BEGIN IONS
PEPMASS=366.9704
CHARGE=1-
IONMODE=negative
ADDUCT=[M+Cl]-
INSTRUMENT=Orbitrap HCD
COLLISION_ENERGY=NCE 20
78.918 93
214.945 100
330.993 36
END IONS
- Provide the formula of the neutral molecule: C11H13BrN2O5
- Structural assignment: O=c1[nH]c(=O)n(C2CC(O)C(CO)O2)cc1C=CBr
- State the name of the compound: Brivudine
